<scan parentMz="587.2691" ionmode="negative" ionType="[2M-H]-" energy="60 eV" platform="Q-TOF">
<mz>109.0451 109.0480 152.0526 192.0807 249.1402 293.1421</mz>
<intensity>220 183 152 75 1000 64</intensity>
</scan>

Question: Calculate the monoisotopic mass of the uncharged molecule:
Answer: 294.1380
Question: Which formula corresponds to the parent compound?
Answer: C15H19FN2O3
Question: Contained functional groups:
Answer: carboxylic acid; amide; tertiary amine; benzene ring; aryl fluoride
Question: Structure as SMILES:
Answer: c1cc(C(=O)N2CCCN(CC(=O)O)CC2)cc(C)c1F
